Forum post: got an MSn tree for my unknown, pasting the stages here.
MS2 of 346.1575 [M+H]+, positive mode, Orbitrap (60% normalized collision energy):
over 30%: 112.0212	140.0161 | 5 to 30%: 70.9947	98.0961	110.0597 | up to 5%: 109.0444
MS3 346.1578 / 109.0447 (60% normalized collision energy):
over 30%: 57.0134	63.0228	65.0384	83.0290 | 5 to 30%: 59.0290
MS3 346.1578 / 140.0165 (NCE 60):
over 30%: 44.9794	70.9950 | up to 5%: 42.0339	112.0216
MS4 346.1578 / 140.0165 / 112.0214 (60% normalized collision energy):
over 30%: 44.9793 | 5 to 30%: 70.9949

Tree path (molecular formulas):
C18H24N3O2S+, minus C12H18N2O gives C6H6NOS+, minus CO gives C5H6NS+
Q: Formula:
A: C18H23N3O2S
Q: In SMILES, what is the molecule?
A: Cc1nc(C)c(C(=O)N2CCC(COc3ncccc3C)CC2)s1
Q: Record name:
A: 2-{[1-(2,4-dimethyl-1,3-thiazole-5-carbonyl)piperidin-4-yl]methoxy}-3-methylpyridine
